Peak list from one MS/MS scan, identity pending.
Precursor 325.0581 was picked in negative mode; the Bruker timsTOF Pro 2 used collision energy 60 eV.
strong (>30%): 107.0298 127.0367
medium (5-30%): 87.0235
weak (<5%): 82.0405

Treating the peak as [M-H]- leaves a neutral of 325.0581 + 1.0073 = 326.0654 Da.
Formula: C13H12F2N4O2S, +1.5 ppm, RDBE 9 (one of 92 candidates at 10 ppm).
Which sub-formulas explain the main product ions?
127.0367 C7H5F2-, loss of C6H6N4O2S
107.0298 C7H4F-, loss of C6H7FN4O2S
87.0235 C7H3-, loss of C6H8F2N4O2S
Candidate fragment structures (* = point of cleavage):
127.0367 *c1cc(F)c(C)cc1F
Identified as N(c1ccn(CCC#N)n1)S(=O)(=O)c1cc(F)c(C)cc1F (molecular formula C13H12F2N4O2S).
